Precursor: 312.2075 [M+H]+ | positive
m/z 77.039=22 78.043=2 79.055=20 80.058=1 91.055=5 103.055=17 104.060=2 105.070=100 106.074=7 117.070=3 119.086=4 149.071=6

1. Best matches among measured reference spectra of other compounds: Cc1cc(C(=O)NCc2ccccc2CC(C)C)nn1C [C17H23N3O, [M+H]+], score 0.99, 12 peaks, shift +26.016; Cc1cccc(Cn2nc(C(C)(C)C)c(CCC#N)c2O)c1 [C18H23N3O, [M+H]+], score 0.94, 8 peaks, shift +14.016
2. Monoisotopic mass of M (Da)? 311.1998
3. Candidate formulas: C11H27ClFN7 (+0.6 ppm), C19H25N3O (+1.5 ppm), C16H29N3OS (-9.4 ppm); 16 CHNOPSFCl formulas within 10 ppm
4. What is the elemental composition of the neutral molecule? C19H25N3O
5. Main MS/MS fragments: 149.071 C8H9N2O+, 105.070 C8H9+, 103.055 C8H7+, 79.055 C6H7+, 77.039 C6H5+
6. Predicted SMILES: CC(C)Cc1ccccc1CNC(=O)c1cc(C2CC2)n(C)n1
7. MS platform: Bruker timsTOF Pro 2
8. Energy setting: 60 eV
9. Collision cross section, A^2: 182.4
